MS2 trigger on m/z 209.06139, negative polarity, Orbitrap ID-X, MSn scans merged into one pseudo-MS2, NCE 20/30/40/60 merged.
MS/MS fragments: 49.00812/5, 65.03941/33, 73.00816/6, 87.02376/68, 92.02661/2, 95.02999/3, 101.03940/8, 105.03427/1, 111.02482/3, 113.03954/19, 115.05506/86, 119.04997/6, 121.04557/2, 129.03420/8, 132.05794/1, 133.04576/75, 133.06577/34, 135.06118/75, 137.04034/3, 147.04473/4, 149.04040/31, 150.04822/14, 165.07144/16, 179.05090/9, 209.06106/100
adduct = [M-H]-
neutral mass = 210.0692
candidate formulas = C7H10N6S (-0.5 ppm), C9H13F3S (-1.6 ppm), C11H11FO3 (-2.6 ppm); 7 CHNOPSFCl formulas within 5 ppm
formula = C11H11FO3
precursor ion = C11H10FO3-
fragments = 135.06118 C9H8F-; 133.04576 C9H6F-; 115.05506 C9H7-
groups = carboxylic acid; methoxy; benzene ring; aryl fluoride
smiles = COc1cc(C2CC2C(=O)O)ccc1F
